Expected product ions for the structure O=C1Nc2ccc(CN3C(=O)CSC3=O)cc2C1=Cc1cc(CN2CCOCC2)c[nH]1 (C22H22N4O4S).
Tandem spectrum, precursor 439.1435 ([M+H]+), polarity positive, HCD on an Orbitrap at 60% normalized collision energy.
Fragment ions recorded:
intense (over 30%):
207.0919 [C14H11N2+]
moderate (5 to 30%):
180.0810	191.0730	192.0808	193.0888	206.0841	235.0869 [C15H11N2O+]	237.1026 [C15H13N2O+]
faint (up to 5%):
205.0762 [C14H9N2+]	236.0946	278.0928 [C16H12N3O2+]	352.0750 [C18H14N3O3S+]
